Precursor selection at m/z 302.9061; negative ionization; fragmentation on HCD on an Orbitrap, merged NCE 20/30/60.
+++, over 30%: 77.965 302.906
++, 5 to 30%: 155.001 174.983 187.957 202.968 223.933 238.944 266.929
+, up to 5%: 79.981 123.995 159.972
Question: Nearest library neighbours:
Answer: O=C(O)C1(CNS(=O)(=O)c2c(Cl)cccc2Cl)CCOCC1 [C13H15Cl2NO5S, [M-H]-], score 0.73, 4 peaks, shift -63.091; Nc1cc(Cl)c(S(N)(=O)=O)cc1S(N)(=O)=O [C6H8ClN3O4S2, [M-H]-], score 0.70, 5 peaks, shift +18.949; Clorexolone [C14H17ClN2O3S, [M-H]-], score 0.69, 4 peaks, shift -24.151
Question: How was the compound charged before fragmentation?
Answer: [M-H]-
Question: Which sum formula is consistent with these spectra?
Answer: C6H6Cl2N2O4S2
Question: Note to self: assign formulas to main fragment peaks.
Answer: 266.929 C6H4ClN2O4S2-, 223.933 C6H4Cl2NO2S-, 187.957 C6H3ClNO2S-, 77.965 NO2S-
Question: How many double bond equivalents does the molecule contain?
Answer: 4
Question: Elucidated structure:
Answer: NS(=O)(=O)c1cc(Cl)c(Cl)c(S(N)(=O)=O)c1
Question: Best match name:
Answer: dichlorphenamide
